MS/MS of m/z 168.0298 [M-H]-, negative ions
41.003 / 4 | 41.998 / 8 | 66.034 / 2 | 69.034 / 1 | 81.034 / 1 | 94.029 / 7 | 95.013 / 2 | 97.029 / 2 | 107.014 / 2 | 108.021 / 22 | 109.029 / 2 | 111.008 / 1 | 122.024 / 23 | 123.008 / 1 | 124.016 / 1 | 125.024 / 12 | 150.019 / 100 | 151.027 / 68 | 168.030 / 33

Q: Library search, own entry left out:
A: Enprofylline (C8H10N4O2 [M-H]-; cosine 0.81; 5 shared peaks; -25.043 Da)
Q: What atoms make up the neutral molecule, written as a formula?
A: C7H7NO4
Q: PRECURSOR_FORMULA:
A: C7H6NO4-
Q: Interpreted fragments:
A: 151.027 C7H5NO3-; 150.019 C7H4NO3-; 122.024 C6H4NO2-; 108.021 C6H4O2-; 41.998 CNO-
Q: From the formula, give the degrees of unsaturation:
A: 5
Q: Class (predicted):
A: Benzoic acids and derivatives
Q: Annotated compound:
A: Didox
Q: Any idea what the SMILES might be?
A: O=C(NO)c1ccc(O)c(O)c1
Q: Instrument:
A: Orbitrap ID-X
Q: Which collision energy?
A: NCE 20%
